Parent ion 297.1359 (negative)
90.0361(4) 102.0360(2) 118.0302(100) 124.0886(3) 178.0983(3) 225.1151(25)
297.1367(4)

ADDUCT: [M-H]-
NEUTRAL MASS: 298.1430
CANDIDATE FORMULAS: C16H18N4O2 (+0.7 ppm), C13H27FO2S2 (-1.6 ppm), C9H18N10S (-1.6 ppm), C10H24Cl2N6 (-2.6 ppm); 29 CHNOPSFCl formulas within 10 ppm
FORMULA: C16H18N4O2
FRAGMENTS: 225.1151 C13H13N4-, 118.0302 C7H4NO-, 90.0361 C6H4N-
GROUPS: amide; nitrile; benzene ring; pyrazole
SMILES: c1c(C(C)C)n[nH]c1NC(=O)C(C)Oc1ccc(C#N)cc1
INSTRUMENT: Bruker timsTOF Pro 2
COLLISION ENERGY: stepped 20/40/60 eV
CCS: 178.1
